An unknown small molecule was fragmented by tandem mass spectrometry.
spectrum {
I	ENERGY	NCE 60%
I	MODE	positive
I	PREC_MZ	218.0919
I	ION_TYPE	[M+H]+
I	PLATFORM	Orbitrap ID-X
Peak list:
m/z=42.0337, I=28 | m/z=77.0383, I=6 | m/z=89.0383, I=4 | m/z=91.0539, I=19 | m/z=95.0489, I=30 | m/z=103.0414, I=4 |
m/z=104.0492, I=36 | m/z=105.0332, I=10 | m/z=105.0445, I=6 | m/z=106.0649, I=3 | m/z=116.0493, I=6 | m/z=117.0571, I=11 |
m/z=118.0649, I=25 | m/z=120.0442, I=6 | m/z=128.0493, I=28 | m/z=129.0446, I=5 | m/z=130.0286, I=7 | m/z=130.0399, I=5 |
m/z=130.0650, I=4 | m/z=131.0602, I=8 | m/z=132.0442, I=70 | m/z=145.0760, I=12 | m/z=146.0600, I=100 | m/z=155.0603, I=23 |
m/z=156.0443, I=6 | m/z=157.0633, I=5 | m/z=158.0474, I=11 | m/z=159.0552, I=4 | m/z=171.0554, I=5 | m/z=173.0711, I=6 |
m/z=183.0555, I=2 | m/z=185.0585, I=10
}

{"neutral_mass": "217.0851", "precursor_ion": "C11H12N3O2+", "formula": "C11H11N3O2", "name": "1-methyl-4-(phenylamino)-1H-pyrazole-3-carboxylic acid", "smiles": "Cn1cc(Nc2ccccc2)c(C(=O)O)n1"}
